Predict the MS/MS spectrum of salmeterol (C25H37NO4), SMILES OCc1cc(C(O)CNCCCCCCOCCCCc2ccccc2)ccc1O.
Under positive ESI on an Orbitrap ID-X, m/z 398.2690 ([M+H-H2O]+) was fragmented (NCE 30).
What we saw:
(91.0540, 637) C7H7+;(98.0962, 81) C6H12N+;(131.0855, 134) C10H11+;(133.1013, 72) C10H13+;(135.0803, 164) C9H11O+;(145.1009, 83) C11H13+;(148.0755, 102) C9H10NO+;(230.1537, 267) C15H20NO+;(232.1696, 1000) C15H22NO+;(248.1643, 326) C15H22NO2+;(380.2587, 221) C25H34NO2+
